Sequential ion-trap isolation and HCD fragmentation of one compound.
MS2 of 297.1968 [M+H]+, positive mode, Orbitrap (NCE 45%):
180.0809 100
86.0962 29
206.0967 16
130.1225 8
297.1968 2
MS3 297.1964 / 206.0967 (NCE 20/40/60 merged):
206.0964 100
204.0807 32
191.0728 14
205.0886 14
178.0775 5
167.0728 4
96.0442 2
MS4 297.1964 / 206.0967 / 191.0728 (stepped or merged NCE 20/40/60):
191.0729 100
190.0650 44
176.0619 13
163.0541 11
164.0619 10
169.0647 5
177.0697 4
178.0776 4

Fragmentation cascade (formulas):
C19H25N2O+, minus C4H13NO gives C15H12N+, minus CH3 gives C14H9N+
Formula: C19H24N2O
Smiles: CCN(CC)CC(O)Cn1c2ccccc2c2ccccc21
